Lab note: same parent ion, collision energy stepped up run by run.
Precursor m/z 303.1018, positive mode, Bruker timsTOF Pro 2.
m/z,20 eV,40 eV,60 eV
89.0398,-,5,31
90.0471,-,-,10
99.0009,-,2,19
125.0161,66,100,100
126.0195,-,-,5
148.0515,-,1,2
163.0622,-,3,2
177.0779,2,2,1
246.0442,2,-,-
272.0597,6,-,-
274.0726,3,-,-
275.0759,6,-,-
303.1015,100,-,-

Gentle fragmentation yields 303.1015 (C15H16ClN4O+) as the main ion, while stronger fragmentation makes 125.0161 (C7H6Cl+) the main ion.
Question: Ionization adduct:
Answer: [M+H]+
Question: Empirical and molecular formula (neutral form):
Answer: C15H15ClN4O
Question: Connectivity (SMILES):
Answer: CCN(Cc1ccccc1Cl)c1ncnc2onc(C)c12
